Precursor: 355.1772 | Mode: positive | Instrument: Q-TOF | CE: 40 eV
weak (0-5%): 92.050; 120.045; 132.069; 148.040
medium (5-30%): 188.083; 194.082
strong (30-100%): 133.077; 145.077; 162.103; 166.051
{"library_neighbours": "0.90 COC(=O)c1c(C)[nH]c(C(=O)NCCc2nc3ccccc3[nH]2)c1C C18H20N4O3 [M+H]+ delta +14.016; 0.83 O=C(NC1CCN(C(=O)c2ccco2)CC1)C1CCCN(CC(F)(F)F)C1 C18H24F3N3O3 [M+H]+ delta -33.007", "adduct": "[M+H]+", "formula": "C19H22N4O3", "precursor_ion": "C19H23N4O3+", "smiles": "CCOC(=O)c1c(C)[nH]c(C(=O)NCCc2nc3ccccc3[nH]2)c1C"}
